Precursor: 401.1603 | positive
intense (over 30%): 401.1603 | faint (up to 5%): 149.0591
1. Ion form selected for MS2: [M+H]+
2. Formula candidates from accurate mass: C15H30ClN2O6P (+0.1 ppm), C23H20N4O3 (-1.3 ppm), C18H29ClF3O2P (-3.9 ppm), C13H21ClF4N8 (+4.1 ppm), C17H25ClN4O5 (+4.2 ppm); 66 CHNOPSFCl formulas within 5 ppm
3. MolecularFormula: C23H20N4O3
4. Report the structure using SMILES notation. CCOc1ccccc1C(=O)Nc1ccc(-n2c(C)nc3ncccc3c2=O)cc1
5. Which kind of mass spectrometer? Orbitrap ID-X
6. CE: NCE 20
